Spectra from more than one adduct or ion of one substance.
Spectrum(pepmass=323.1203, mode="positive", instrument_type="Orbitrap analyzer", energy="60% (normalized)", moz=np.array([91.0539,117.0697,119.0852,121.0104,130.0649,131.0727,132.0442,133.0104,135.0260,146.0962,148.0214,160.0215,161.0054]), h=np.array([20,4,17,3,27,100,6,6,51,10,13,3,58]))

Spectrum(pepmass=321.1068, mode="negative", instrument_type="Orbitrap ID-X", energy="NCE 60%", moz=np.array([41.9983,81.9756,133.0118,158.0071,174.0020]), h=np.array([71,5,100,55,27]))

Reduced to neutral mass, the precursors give 322.1130 from 323.1203 as [M+H]+; 322.1141 from 321.1068 as [M-H]-.
Molecular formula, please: C19H18N2OS. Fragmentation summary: from the [M+H]+ precursor, 161.0054 C9H5OS+, 135.0260 C8H7S+, 131.0727 C9H9N+, 130.0649 C9H8N+, 91.0539 C7H7+. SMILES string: Cc1cc(C)c(C=NNC(=O)c2csc3ccccc23)c(C)c1. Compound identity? N'-(mesitylmethylene)-1-benzothiophene-3-carbohydrazide.
